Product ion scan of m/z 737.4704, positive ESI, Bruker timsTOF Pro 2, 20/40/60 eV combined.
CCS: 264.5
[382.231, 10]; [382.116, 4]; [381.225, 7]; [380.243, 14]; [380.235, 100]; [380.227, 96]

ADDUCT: [2M+Na]+
FORMULA: C21H31N3O2
RDBE: 8
